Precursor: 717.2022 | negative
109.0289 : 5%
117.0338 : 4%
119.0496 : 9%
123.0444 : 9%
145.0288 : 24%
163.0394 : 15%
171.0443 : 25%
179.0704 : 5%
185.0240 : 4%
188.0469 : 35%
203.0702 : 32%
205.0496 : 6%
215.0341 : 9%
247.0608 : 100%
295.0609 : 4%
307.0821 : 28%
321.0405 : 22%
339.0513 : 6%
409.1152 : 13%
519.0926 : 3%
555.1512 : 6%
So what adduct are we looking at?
[M-H]-
Candidate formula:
C34H38O17
Peak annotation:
247.0608 C13H11O5-; 203.0702 C12H11O3-; 188.0469 C11H8O3-
List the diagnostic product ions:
163.0394 = coumarate
State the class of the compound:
Organic oxygen compounds > Organooxygen compounds
Predicted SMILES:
COc1cc(-c2c(C)cc(OC3OC(CO)C(O)C(O)C3O)cc2OC2OC(CO)C(O)C(O)C2OC(=O)C=Cc2ccc(O)cc2)oc(=O)c1
Compound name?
Aloenin B
Occurrence, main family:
Asphodelaceae
Instrument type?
Orbitrap ID-X
CE:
NCE 20/30/60 merged
